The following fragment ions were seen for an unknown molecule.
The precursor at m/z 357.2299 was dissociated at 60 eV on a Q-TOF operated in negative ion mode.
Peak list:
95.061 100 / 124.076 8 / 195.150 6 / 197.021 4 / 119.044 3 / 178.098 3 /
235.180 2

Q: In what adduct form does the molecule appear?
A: [M-H]-
Q: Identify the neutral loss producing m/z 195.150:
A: C9H10N2O
Q: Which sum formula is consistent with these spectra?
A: C20H30N4O2
Q: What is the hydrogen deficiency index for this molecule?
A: 8
Q: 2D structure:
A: Cc1nc(C(=O)N2CC(C)CN(C(=O)C3(C4CC4)CC3)CC2C)c(C)[nH]1
Q: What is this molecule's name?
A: 4-{[1,1'-bi(cyclopropane)]-1-carbonyl}-1-(2,5-dimethyl-1H-imidazole-4-carbonyl)-2,6-dimethyl-1,4-diazepane
